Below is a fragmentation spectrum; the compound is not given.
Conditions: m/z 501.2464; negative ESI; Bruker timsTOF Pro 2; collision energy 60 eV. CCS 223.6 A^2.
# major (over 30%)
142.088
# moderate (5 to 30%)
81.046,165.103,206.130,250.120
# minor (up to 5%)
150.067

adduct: [2M-H]-
formula: C12H17N3O3
smiles: Cc1[nH]ncc1C(=O)N1CCC(C(=O)O)CC1C
